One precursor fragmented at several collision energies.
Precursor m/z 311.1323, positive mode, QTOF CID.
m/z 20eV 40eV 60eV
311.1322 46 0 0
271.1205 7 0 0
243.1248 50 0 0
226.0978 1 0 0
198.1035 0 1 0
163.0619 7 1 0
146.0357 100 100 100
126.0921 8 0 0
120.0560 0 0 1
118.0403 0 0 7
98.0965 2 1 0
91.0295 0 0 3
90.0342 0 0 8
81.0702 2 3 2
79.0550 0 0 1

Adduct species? [M+H]+. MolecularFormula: C14H16F2N4O2. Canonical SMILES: C(=O)(NC1CCCCC1OC(F)F)c1cnn2ncccc12.
